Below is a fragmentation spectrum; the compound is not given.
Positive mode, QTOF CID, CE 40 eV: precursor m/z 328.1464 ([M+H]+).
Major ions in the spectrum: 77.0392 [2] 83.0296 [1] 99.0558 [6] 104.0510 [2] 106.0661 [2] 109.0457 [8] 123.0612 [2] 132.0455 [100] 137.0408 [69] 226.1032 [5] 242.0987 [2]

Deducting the [M+H]+ adduct from the precursor gives 328.1464 - 1.0073 = 327.1391 Da.
Of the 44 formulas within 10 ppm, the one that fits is C18H18FN3O2 (+2.5 ppm, RDBE 11).
With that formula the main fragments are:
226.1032 C15H13FN+, loss of C3H6N2O2
137.0408 C8H6FO+, loss of C10H13N3O
109.0457 C7H6F+, loss of C11H13N3O2; fluorobenzyl
99.0558 C4H7N2O+, loss of C14H12FNO
Possible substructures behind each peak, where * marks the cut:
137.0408 *C(=O)c1cc(C)ccc1F
109.0457 *c1cc(C)ccc1F
99.0558 *CN1CCNC1=O
Correct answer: c1cccc(NC(=O)c2cc(C)ccc2F)c1CN1CCNC1=O with formula C18H18FN3O2
